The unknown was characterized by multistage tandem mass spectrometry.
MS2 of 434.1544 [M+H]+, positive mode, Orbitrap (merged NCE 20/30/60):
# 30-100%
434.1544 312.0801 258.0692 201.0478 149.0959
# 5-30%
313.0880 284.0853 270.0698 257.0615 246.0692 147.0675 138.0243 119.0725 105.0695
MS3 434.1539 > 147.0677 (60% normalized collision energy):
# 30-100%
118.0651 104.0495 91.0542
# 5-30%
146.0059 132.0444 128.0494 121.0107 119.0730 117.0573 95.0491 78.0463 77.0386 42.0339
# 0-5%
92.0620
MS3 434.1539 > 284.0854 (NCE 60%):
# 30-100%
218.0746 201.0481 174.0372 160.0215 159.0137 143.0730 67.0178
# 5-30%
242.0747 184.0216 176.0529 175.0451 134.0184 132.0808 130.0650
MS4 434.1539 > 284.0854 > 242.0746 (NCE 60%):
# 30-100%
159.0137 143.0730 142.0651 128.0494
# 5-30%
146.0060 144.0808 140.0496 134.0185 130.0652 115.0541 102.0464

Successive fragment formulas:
C24H24N3O3S+ -(C15H15N2O2S)-> C9H9NO+
C24H24N3O3S+ -(C9H10O2)-> C15H14N3OS+ -(C2H2O)-> C13H12N3S+
Formula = C24H23N3O3S
Smiles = Cc1ccc(C)c(OC(C)C(=O)Nc2ccc(-c3csc4nc(C)cc(=O)n34)cc2)c1
